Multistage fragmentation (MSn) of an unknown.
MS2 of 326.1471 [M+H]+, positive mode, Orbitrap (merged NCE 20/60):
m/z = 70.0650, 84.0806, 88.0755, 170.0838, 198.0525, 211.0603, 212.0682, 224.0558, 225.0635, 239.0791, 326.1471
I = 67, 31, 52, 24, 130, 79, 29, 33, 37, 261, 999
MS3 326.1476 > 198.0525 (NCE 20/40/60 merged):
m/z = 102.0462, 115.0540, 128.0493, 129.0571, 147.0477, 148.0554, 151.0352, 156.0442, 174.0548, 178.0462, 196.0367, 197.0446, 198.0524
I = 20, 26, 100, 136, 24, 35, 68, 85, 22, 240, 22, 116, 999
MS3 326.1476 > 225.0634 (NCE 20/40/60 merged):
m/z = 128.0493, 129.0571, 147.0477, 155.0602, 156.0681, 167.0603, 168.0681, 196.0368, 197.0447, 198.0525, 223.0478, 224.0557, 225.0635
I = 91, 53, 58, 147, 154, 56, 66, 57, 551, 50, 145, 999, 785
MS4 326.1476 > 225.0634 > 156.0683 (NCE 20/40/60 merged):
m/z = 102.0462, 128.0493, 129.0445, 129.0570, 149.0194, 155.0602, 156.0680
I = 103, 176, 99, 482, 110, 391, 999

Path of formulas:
C16H19F3N3O+ -(C6H12N2O)-> C10H7F3N+
C16H19F3N3O+ -(C5H11NO)-> C11H8F3N2+ -(CF3)-> C10H8N2+
Which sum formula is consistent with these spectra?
C16H18F3N3O
Best-matching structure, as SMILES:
OCCN1CCN(c2ccnc3cc(C(F)(F)F)ccc23)CC1
